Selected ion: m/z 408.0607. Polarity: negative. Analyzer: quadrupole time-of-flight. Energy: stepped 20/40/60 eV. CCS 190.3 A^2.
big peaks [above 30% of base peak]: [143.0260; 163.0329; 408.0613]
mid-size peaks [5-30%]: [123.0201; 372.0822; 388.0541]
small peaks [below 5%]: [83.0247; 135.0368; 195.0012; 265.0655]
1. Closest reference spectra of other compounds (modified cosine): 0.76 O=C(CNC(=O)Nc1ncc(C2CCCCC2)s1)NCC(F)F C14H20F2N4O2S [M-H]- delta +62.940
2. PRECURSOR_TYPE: [M-H]-
3. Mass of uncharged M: 409.0675
4. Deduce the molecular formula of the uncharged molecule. C15H18ClF2N3O4S
5. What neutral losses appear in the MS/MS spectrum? FH (hydrogen fluoride) to 388.0541, ClH (hydrogen chloride) to 372.0822
6. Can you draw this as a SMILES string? O=C(CNC(=O)c1cc(S(=O)(=O)N2CCCC2)ccc1Cl)NCC(F)F
